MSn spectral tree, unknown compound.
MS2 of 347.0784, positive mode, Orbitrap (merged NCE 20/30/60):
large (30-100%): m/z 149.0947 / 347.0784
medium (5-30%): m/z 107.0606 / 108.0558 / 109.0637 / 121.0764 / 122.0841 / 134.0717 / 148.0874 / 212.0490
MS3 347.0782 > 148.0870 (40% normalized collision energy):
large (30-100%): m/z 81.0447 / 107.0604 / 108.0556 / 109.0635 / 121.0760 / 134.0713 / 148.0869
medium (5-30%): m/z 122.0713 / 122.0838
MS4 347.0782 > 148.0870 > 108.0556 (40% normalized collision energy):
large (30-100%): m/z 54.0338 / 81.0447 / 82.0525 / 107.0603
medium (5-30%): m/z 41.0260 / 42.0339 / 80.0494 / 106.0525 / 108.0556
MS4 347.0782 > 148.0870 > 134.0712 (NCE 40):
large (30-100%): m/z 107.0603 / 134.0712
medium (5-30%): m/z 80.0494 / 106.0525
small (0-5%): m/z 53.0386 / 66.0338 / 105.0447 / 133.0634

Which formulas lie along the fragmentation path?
C13H14F3N4O2S+ -(C5H4F3NO2S)-> C8H10N3+ -(C3H4)-> C5H6N3+
C13H14F3N4O2S+ -(C5H4F3NO2S)-> C8H10N3+ -(CH2)-> C7H8N3+
ADDUCT	[M+H]+
FORMULA	C13H13F3N4O2S
SMILES	O=S(=O)(Nc1cnc(CC2CC2)nc1)c1c[nH]c(C(F)(F)F)c1
